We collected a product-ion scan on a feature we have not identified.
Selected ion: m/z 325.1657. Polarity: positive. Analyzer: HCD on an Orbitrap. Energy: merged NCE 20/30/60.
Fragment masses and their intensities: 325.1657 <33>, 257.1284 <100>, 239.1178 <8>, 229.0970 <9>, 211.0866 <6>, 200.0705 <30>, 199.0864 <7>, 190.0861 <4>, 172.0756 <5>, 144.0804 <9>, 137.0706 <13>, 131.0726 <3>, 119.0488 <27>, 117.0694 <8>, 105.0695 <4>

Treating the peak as [M+H]+ leaves a neutral of 325.1657 - 1.0073 = 324.1584 Da.
Entry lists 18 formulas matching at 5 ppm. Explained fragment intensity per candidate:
C18H20N4O2 -0.6 ppm, 100%
C9H22FN8O2P -1.0 ppm, 85%
C10H24N6O4S +1.4 ppm, 71%
C10H22ClFN8O -1.5 ppm, 74%
C11H20N10S -2.7 ppm, 72%
C18H20N4O2 explains the most fragment signal, so it is taken as the formula (-0.6 ppm, 11 rings plus double bonds).
Peak-by-peak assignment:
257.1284 C15H17N2O2+, loss of C3H4N2
229.0970 C13H13N2O2+, loss of C5H8N2
200.0705 C12H10NO2+, loss of C6H11N3
144.0804 C10H10N+, loss of C8H11N3O2
137.0706 C7H9N2O+, loss of C11H12N2O
Each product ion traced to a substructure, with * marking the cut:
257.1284 *CCCNC(=O)Cc1cc(-c2ccc(C)cc2)on1
229.0970 *CNC(=O)Cc1cc(-c2ccc(C)cc2)on1
200.0705 *C(=O)Cc1cc(-c2ccc(C)cc2)on1
Confirmed: Cc1ccc(-c2cc(CC(=O)NCCCn3ccnc3)no2)cc1 (C18H20N4O2).
